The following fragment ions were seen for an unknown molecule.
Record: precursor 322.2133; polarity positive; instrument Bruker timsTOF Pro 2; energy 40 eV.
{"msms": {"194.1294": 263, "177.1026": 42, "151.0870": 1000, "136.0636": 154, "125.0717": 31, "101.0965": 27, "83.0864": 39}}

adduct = [M+H]+
formula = C17H27N3O3
groups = amide; alcohol; methoxy; aniline nitrogen; pyridine; piperazine
smiles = CCC(CC)(CO)C(=O)N1CCN(c2ccc(OC)cn2)CC1
